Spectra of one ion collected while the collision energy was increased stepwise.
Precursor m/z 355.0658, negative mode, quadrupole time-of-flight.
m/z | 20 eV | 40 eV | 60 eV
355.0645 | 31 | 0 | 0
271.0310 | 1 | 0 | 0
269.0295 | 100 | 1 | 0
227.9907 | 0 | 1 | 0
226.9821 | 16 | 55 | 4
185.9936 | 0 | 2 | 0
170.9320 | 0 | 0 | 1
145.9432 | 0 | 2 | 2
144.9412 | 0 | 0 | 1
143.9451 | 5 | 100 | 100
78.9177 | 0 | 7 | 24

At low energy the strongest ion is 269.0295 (C11H14BrN2O-), but at high energy 143.9451 (C4H3BrN-) outgrows it.
- What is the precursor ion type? [M-H]-
- Annotated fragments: 269.0295 C11H14BrN2O-; 226.9821 C8H8BrN2O-; 143.9451 C4H3BrN-; 78.9177 Br-
- Based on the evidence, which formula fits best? C15H21BrN2O3
- Inferred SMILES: CC(CN(C(=O)c1cc(Br)cn1C(C)C)C1CC1)C(=O)O
